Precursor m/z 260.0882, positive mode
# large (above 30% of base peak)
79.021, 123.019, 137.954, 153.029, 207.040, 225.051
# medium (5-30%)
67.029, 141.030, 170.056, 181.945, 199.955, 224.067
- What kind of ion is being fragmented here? [M+H]+
- Possible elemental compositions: C7H13ClF3N5 (-0.9 ppm), C9H13N3O6 (+1.9 ppm), C10H9N7O2 (-3.3 ppm); 13 CHNOPSFCl formulas within 5 ppm
- Chemical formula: C9H13N3O6
- Class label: Nucleoside and nucleotide analogues / 3-ribofuranosylpyrazoles
- Molecular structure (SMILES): C(N)(=O)c1n[nH]c(C2OC(CO)C(O)C2O)c1O
- Best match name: Pyrazofurin
- Organism(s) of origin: Streptomyces candidus, Streptomyces sparsogenes
- MS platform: Orbitrap ID-X, MSn scans merged into one pseudo-MS2
- Which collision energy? merged NCE 15/20/40/60
